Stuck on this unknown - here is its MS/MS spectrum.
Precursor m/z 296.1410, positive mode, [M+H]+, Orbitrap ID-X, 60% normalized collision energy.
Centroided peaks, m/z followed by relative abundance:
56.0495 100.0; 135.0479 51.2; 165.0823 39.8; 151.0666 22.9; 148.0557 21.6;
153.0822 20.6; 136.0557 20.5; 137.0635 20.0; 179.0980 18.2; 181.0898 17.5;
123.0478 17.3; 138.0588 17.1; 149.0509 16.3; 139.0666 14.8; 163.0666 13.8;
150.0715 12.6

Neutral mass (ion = [M+H]+): 296.1410 - 1.0073 = 295.1337 Da.
11 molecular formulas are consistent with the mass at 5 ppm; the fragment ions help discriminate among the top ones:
C15H22NO3P 0.0 ppm, 28%
C14H18FN3O3 +1.7 ppm, 100%
C12H20F3N3S +2.4 ppm, 45%
C9H19ClFN7O +4.6 ppm, 28%
C12H20F3N3S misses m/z 181.0898; C14H18FN3O3 gets it as C10H12FNO+.
C14H18FN3O3 explains the most fragment signal, so it is taken as the formula (+1.7 ppm, 7 rings plus double bonds).
Working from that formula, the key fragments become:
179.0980 C10H12FN2+, loss of C4H7NO3
165.0823 C9H10FN2+, loss of C5H9NO3
153.0822 C8H10FN2+, loss of C6H9NO3
151.0666 C8H8FN2+, loss of C6H11NO3
148.0557 C9H7FN+, loss of C5H12N2O3
137.0635 C8H8FN+, loss of C6H11N2O3
136.0557 C8H7FN+, loss of C6H12N2O3
135.0479 C8H6FN+, loss of C6H13N2O3
56.0495 C3H6N+, loss of C11H13FN2O3
Rough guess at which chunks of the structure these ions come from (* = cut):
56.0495 *CC(*)CN
The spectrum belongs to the C14H18FN3O3 compound NCC1CN(c2ccc(N3CCOCC3)c(F)c2)C(=O)O1.
